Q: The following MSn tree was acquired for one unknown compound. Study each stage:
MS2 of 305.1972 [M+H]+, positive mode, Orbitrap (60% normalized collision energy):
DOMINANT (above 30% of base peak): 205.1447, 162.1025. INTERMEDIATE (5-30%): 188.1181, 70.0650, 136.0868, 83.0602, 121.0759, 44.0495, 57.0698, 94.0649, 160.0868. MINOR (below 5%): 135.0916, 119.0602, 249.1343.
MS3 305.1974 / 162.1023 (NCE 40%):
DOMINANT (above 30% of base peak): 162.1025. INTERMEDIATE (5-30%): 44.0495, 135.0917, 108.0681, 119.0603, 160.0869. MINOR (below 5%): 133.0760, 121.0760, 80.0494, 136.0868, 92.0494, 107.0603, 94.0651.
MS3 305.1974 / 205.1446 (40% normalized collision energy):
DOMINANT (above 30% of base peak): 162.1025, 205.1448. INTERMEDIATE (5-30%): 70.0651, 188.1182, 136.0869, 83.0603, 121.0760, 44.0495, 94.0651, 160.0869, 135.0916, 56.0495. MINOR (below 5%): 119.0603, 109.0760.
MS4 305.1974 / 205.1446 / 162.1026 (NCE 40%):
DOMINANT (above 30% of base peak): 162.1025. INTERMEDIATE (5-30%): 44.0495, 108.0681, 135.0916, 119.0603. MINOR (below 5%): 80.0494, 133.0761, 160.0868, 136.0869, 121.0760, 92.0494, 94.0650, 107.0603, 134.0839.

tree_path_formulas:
C16H25N4O2+, minus C7H13NO2 gives C9H12N3+
C16H25N4O2+, minus C5H8O2 gives C11H17N4+, minus C2H5N gives C9H12N3+
formula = C16H24N4O2
smiles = CC(C)(C)OC(=O)N1CCN(c2ccc(C3CC3)nn2)CC1
name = Tert-butyl 4-(6-cyclopropylpyridazin-3-yl)piperazine-1-carboxylate
